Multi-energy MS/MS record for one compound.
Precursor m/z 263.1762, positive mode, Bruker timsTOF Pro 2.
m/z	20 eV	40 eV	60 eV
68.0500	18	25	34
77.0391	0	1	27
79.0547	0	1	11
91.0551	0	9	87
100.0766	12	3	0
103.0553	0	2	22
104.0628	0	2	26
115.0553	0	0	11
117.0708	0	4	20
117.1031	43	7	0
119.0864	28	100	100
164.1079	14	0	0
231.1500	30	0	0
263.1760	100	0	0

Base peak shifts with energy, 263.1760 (C15H23N2O2+) first, then 119.0864 (C9H11+) at the top of the ramp.
Which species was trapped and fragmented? [M+H]+
Identify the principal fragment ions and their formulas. 231.1500 C14H19N2O+, 164.1079 C10H14NO+, 119.0864 C9H11+, 117.1031 C5H13N2O+, 117.0708 C9H9+, 115.0553 C9H7+, 104.0628 C8H8+, 103.0553 C8H7+
Q: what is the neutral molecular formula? C15H22N2O2
Deduced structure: COC1CNCC1NC(=O)Cc1cc(C)ccc1C
